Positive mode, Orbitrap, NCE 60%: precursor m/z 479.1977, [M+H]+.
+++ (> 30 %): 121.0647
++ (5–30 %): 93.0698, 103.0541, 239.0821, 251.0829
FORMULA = C30H26N2O4
SMILES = O=C1c2ccccc2C(=O)c2c(NCCc3ccc(O)cc3)ccc(NCCc3ccc(O)cc3)c21
